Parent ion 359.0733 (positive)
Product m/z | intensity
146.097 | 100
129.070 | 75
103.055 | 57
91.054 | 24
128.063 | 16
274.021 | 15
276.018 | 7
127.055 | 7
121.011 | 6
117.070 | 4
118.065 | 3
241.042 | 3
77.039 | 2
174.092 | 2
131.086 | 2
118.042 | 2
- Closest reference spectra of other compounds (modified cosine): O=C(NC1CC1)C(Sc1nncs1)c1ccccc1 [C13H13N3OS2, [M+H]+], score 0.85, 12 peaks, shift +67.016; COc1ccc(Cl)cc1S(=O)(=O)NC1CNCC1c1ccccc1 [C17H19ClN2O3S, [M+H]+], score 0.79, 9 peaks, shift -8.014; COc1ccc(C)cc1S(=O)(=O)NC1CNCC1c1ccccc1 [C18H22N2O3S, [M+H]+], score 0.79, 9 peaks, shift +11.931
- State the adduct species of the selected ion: [M+H]+
- Neutral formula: C17H15ClN4OS
- Which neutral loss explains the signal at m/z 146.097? C7H4ClN3OS
- Anything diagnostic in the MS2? 91.054 = benzyl/tropylium; 77.039 = phenyl
- Compound: 2-({6-chloro-1H-imidazo[4,5-b]pyridin-2-yl}sulfanyl)-N-cyclopropyl-2-phenylacetamide
- Annotated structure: c1(SC(C(=O)NC2CC2)c2ccccc2)nc2ncc(Cl)cc2[nH]1
- MS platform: Bruker timsTOF Pro 2
- Collision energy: 40 eV
- Collision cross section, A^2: 184.3
